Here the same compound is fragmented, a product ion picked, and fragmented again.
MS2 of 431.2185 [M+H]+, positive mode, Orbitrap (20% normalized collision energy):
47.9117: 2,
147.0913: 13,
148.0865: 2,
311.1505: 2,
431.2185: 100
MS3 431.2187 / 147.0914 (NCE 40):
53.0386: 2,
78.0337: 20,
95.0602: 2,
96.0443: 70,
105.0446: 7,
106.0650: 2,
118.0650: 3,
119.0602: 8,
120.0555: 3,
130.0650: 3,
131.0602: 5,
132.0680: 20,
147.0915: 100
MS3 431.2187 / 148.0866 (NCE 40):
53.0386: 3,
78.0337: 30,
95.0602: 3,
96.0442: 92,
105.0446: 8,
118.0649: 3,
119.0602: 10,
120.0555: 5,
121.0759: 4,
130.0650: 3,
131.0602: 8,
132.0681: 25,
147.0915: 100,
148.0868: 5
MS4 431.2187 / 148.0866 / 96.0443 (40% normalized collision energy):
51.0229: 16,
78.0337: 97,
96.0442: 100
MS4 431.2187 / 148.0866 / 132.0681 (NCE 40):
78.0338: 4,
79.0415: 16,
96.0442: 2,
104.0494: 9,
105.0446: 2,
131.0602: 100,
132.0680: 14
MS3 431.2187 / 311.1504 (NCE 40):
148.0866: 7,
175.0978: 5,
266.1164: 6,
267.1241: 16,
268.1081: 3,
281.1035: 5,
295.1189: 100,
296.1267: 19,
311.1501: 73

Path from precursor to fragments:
C24H27N6O2+, minus C15H16N4O2 gives C9H11N2+
C24H27N6O2+, minus C16H17N3O2 gives C8H10N3+, minus H2N gives C8H8N2+
C24H27N6O2+, minus C7H8N2 gives C17H19N4O2+
- What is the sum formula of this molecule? C24H26N6O2
- Report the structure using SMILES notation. COc1ccc(-c2cc3nc(C)cc(N4CCN(c5ccccn5)CC4)n3n2)cc1OC
